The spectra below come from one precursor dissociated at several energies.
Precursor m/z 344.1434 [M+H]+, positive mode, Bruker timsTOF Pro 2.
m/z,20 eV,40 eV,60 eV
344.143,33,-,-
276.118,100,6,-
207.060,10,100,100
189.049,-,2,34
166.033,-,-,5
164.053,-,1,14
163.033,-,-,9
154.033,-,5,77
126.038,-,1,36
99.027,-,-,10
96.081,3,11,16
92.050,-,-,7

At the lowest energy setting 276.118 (C14H18N3OS+) is the base peak; at the highest, 207.060 (C10H11N2OS+) is.
{"fragments": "276.118 C14H18N3OS+; 207.060 C10H11N2OS+; 189.049 C10H9N2S+; 96.081 C6H10N+", "formula": "C18H21N3O2S", "smiles": "Cc1sc2nc(C(C)N3CC4C5C=CC(O5)C4C3)[nH]c(=O)c2c1C"}
